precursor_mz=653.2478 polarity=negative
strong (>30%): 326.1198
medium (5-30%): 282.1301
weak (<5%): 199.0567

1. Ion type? [2M-H]-
2. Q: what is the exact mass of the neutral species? 327.1271
3. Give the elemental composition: C19H18FNO3
4. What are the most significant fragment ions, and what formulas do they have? 326.1198 C19H17FNO3-; 282.1301 C18H17FNO-; 199.0567 C13H8FO-
5. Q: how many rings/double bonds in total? 11
6. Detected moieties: carboxylic acid, amide, benzene ring, piperidine, pyrrolidine, aryl fluoride
7. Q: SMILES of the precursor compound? C1C2C(CN1C(=O)CCc1ccc(F)c3ccccc13)C2C(=O)O
8. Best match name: (1R,5S,6R)-3-[3-(4-fluoronaphthalen-1-yl)propanoyl]-3-azabicyclo[3.1.0]hexane-6-carboxylic acid
9. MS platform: Bruker timsTOF Pro 2
10. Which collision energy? 40 eV
11. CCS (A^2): 251.4
